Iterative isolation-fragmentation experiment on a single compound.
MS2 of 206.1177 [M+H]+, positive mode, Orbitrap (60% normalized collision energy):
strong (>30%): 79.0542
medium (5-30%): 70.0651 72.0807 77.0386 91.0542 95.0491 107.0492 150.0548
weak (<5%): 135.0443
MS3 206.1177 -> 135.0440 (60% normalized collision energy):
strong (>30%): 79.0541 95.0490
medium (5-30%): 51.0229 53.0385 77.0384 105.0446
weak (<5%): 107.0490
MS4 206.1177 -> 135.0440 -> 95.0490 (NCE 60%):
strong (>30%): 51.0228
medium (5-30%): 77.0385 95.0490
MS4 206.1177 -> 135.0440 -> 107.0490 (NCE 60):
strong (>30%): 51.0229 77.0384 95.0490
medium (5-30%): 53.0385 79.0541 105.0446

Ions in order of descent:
C12H16NO2+ -(C4H9N)-> C8H7O2+ -(C2O)-> C6H7O+
C12H16NO2+ -(C4H9N)-> C8H7O2+ -(CO)-> C7H7O+
Formula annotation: C12H15NO2
Which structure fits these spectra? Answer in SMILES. O=C(O)C(c1ccccc1)N1CCCC1
